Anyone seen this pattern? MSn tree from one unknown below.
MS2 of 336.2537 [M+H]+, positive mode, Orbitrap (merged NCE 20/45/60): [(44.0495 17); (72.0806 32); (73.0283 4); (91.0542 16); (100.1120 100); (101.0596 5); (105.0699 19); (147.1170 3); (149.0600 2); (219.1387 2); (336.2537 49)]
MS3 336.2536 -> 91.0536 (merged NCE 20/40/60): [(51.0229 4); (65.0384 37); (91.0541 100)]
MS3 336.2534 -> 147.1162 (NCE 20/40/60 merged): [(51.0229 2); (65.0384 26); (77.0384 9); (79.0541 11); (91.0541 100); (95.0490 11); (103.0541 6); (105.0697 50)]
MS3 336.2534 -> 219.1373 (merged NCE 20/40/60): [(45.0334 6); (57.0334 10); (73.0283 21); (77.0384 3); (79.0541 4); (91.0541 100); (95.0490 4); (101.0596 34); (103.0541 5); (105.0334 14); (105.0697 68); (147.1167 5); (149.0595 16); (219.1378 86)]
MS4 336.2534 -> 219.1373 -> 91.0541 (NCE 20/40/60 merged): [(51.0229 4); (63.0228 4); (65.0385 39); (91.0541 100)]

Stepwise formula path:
C20H34NO3+ -(C13H27NO3)-> C7H7+
C20H34NO3+ -(C9H19NO3)-> C11H15+
C20H34NO3+ -(C6H15NO)-> C14H19O2+ -(C7H12O2)-> C7H7+
Formula	C20H33NO3
Class	Benzene and substituted derivatives / Phenylpropanes
Name	Oxeladin
Smiles	CCC(CC)(C(=O)OCCOCCN(CC)CC)c1ccccc1
